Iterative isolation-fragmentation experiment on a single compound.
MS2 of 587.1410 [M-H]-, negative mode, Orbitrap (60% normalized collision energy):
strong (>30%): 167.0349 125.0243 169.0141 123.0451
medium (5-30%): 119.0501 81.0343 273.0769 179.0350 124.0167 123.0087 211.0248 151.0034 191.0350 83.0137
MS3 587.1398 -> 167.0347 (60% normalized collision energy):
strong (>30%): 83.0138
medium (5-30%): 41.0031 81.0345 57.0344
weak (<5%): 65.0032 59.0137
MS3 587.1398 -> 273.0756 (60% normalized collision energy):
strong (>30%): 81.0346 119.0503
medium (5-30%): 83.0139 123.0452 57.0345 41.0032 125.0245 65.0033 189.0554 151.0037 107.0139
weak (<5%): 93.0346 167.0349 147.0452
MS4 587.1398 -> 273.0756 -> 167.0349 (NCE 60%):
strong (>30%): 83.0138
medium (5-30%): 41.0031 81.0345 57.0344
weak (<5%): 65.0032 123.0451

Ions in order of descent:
C28H27O14- -(C20H20O10)-> C8H7O4-
C28H27O14- -(C13H14O9)-> C15H13O5- -(C7H6O)-> C8H7O4-
Formula: C28H28O14
Smiles: O=C(OCC1OC(Oc2cc(O)c(C(=O)CCc3ccc(O)cc3)c(O)c2)C(O)C(O)C1O)c1cc(O)c(O)c(O)c1
